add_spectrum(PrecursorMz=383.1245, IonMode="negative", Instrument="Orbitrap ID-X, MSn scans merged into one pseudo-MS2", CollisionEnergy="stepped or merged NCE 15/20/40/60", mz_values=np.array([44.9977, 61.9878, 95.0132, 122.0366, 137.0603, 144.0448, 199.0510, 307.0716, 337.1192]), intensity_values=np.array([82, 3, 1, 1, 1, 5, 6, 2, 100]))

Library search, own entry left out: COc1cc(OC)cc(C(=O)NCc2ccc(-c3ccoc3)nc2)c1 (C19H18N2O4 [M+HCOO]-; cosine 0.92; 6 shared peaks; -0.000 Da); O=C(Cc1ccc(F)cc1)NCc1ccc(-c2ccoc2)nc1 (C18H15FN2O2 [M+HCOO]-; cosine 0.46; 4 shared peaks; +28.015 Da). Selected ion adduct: [M+HCOO]-. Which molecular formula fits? C19H18N2O4. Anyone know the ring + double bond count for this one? 12. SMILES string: c1(OC)cc(OC)cc(C(=O)NCc2cncc(-c3ccco3)c2)c1.
